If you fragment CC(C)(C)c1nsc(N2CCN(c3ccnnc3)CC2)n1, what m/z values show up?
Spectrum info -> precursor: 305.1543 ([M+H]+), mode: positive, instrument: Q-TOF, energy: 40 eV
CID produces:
m_z = [122.072, 127.033, 190.109, 94.053, 210.107, 305.155, 100.022, 95.061, 184.091, 81.045, 101.019, 173.083, 108.056, 289.123, 105.046, 74.007, 290.131, 116.053]
abundance = [100, 84, 69, 35, 29, 20, 19, 18, 10, 9, 4, 3, 3, 3, 3, 2, 2, 2]
